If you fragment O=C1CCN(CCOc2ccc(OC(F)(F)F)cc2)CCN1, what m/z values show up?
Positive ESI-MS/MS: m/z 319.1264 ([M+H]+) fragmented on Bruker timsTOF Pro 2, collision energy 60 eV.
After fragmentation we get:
dominant (30-100%): 91.0544 [C7H7+],95.0294
intermediate (5-30%): 70.0653 [C4H8N+],75.0228 [C6H3+],98.0599 [C5H8NO+],99.0914 [C5H11N2+],101.0389 [C8H5+],109.0447,111.0601,119.0498,121.0452,124.0757 [C7H10NO+],149.0205 [C6H4F3O+],161.0221 [C7H4F3O+],175.0365 [C8H6F3O+],177.0167 [C7H4F3O2+],177.0526 [C8H8F3O+],205.0469 [C9H8F3O2+],234.0736 [C10H11F3NO2+]
minor (0-5%): 72.0684 [C3H8N2+]
